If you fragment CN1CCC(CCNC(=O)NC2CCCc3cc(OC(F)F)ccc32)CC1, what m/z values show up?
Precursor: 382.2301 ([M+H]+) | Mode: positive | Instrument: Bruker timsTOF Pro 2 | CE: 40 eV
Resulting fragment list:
126.129 = 0.17 C8H16N+; 129.071 = 0.04; 147.081 = 0.06; 149.077 = 0.03; 169.134 = 0.21 C9H17N2O+; 186.161 = 0.05 C9H20N3O+; 197.078 = 1.00 C11H11F2O+
Ion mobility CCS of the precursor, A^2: 182.8
